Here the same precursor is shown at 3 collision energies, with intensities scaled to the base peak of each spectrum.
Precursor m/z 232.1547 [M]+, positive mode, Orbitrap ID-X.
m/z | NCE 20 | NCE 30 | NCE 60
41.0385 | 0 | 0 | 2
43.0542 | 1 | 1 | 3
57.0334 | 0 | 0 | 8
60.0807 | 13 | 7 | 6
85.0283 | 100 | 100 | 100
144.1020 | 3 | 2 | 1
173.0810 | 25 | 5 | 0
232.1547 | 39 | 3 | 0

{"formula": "C11H22NO4+", "class": "Lipids and lipid-like molecules > Fatty Acyls > Fatty acid esters", "name": "Isobutyryl-L-carnitine", "smiles": "CC(C)C(=O)OC(CC(=O)O)C[N+](C)(C)C"}
